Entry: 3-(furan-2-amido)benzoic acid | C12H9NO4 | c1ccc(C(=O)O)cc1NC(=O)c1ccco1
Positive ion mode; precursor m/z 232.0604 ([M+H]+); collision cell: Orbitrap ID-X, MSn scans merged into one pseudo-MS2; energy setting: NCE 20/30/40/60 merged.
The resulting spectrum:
51.0229	4
65.0385	13
77.0385	9
81.0334	3
93.0334	4
95.0127	100
95.0490	13
103.0541	20
115.0541	6
130.0650	44
131.0491	8
140.0495	3
158.0599	33
185.0471	2
186.0549	25
204.0653	4
214.0497	98
232.0603	12
